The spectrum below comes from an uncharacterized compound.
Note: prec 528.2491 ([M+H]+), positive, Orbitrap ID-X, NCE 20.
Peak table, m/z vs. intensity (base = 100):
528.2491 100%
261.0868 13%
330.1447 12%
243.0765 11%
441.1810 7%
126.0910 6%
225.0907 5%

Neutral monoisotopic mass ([M+H]+): 528.2491 - 1.0073 = 527.2418 Da
My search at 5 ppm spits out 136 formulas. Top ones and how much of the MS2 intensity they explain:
C31H33N3O5 -0.4 ppm, 100%
C21H31F2N9O5 +0.4 ppm, 100%
C23H37N5O7S +0.9 ppm, 100%
C26H34ClN7O3 +1.2 ppm, 100%
Result: C31H33N3O5 (-0.4 ppm, RDBE 17). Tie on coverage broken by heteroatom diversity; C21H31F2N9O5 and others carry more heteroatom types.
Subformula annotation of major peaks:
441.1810 C27H25N2O4+, loss of morpholine (C4H9NO)
330.1447 C17H20N3O4+, loss of C14H14O
243.0765 C13H11N2O3+, loss of C18H23NO2
225.0907 C15H13O2+, loss of C16H21N3O3
126.0910 C7H12NO+, loss of C24H22N2O4
Candidate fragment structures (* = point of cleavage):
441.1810 *CCCN1C(=O)C(=O)C(=C(O)c2ccc(OCc3ccccc3)c(C)c2)C1c1ccncc1
330.1447 *C(O)=C1C(=O)C(=O)N(CCCN2CCOCC2)C1c1ccncc1
243.0765 *CCCN1C(=O)C(=O)C(=C(*)O)C1c1ccncc1
126.0910 *CCCN1CCOCC1
Our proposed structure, Cc1cc(C(O)=C2C(=O)C(=O)N(CCCN3CCOCC3)C2c2ccncc2)ccc1OCc1ccccc1, matches the formula C31H33N3O5.
